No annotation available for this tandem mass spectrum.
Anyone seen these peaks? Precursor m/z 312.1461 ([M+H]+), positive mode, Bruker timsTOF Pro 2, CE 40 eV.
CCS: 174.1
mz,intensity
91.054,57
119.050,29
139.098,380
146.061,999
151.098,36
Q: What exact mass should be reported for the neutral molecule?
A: 311.1382
Q: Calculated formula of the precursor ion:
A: C16H18N5O2+
Q: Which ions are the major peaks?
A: 151.098 C7H11N4+; 146.061 C9H8NO+; 139.098 C6H11N4+; 91.054 C7H7+
Q: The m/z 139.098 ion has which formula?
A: C6H11N4+
Q: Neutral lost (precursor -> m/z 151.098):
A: C9H7NO2
Q: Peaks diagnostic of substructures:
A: 91.054 = benzyl/tropylium
Q: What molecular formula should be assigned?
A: C16H17N5O2
Q: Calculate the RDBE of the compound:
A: 11
Q: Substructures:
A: amide, lactam, benzene ring
Q: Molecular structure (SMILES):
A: Cn1c(NC(=O)CN2Cc3ccccc3C2=O)nnc1C1CC1
